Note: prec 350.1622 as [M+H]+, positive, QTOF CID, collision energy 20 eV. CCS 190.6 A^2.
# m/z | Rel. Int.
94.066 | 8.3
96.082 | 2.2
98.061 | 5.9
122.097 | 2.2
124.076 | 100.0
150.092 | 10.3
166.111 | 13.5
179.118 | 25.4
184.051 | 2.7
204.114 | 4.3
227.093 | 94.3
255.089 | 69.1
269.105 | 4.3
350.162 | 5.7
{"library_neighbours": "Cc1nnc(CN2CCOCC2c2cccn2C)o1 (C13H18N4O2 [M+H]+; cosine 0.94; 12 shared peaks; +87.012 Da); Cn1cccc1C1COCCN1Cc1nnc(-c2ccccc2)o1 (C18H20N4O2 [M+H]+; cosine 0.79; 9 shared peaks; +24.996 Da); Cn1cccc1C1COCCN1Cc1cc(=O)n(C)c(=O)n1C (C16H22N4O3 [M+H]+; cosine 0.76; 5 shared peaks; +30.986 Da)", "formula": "C19H19N5O2", "precursor_ion": "C19H20N5O2+", "fragments": "255.089 C13H11N4O2+, 227.093 C12H11N4O+, 179.118 C10H15N2O+, 150.092 C9H12NO+, 124.076 C7H10NO+", "groups": "tertiary amine; nitrile; benzene ring; morpholine", "smiles": "C(#N)c1ccc(-c2nnc(CN3CCOCC3c3cccn3C)o2)cc1", "name": "4-(5-{[3-(1-methyl-1H-pyrrol-2-yl)morpholin-4-yl]methyl}-1,3,4-oxadiazol-2-yl)benzonitrile"}
